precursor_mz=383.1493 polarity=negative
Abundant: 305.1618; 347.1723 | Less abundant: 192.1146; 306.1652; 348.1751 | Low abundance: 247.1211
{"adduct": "[M+Cl]-", "candidate_formulas": "C17H24N4O4 (+0.4 ppm), C20H23F3N2 (-4.1 ppm), C13H20N10O2 (+8.1 ppm); 39 CHNOPSFCl formulas within 10 ppm", "formula": "C17H24N4O4", "fragments": "347.1723 C17H23N4O4-, 305.1618 C15H21N4O3-, 192.1146 C10H14N3O-", "smiles": "CC(=O)N1CCOCC1C(=O)Nc1ccc(N2CCOCC2)nc1C", "name": "4-acetyl-N-[2-methyl-6-(morpholin-4-yl)pyridin-3-yl]morpholine-3-carboxamide", "instrument": "Bruker timsTOF Pro 2", "collision_energy": "20/40/60 eV combined", "ccs": "199.1"}
